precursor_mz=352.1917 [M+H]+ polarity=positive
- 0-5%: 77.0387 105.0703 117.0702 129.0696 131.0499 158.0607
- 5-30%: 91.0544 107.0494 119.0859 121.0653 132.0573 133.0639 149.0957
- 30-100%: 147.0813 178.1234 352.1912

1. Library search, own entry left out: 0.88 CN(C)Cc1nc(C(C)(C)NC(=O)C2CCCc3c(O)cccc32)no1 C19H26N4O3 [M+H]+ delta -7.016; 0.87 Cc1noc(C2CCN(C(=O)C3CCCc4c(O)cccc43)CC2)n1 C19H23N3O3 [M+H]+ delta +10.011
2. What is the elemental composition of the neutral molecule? C22H25NO3
3. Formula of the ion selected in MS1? C22H26NO3+
4. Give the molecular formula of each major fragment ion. 178.1234 C11H16NO+; 149.0957 C10H13O+; 147.0813 C10H11O+; 107.0494 C7H7O+; 91.0544 C7H7+
5. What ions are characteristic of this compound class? 107.0494 = hydroxybenzyl; 91.0544 = benzyl/tropylium
6. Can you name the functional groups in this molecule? amide; phenol; benzene ring
7. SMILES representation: CCOc1ccc2c(c1)CN(C(=O)C1CCCc3c(O)cccc31)CC2
8. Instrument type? Bruker timsTOF Pro 2
9. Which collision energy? stepped 20/40/60 eV
10. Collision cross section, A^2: 190.3
